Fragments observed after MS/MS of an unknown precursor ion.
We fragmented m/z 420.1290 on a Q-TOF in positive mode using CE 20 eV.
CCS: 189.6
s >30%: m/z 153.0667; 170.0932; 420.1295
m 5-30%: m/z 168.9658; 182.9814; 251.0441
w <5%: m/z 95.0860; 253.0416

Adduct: [M+H]+
Neutral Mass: 419.1208
Precursor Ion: C20H27BrN3O2+
Formula: C20H26BrN3O2
Name: N-{1-[(4-bromophenyl)methyl]cyclohexyl}-4-(3-methyl-1,2,4-oxadiazol-5-yl)butanamide
Smiles: Cc1noc(CCCC(=O)NC2(Cc3ccc(Br)cc3)CCCCC2)n1
